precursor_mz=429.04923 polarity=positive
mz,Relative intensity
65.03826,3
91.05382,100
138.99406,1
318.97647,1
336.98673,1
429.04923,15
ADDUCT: [M+H]+
CANDIDATE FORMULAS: C21H17ClN2O2S2 (-0.1 ppm), C16H12ClF3N6OS (-3.4 ppm), C10H11ClF6N6O4 (-3.5 ppm), C18H15ClF6OS (-3.9 ppm); 174 CHNOPSFCl formulas within 5 ppm
FORMULA: C21H17ClN2O2S2
SMILES: C(=O)(CSc1nc2c(c(=O)n1Cc1ccccc1)SCC2)c1ccc(Cl)cc1
INSTRUMENT: Orbitrap ID-X
COLLISION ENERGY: stepped or merged NCE 20/30/60
